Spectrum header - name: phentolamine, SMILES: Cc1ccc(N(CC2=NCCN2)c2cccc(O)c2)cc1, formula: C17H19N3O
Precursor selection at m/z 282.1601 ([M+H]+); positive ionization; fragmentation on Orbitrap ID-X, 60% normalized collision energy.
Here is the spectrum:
w [0-5%]:
84.0678 [C4H8N2+] / 95.0489 [C6H7O+] / 184.0884 / 194.0961 [C14H12N+] / 197.0832 [C13H11NO+] / 210.0913 [C14H12NO+]
m [5-30%]:
65.0382 [C5H5+] / 93.0331 [C6H5O+] / 119.0600 [C7H7N2+] / 121.0392 / 196.0755 [C13H10NO+]
s [30-100%]:
91.0538 [C7H7+] / 109.0644 / 111.0437 / 118.0648 [C8H8N+] / 120.0441 [C7H6NO+] / 212.1070 [C14H14NO+]
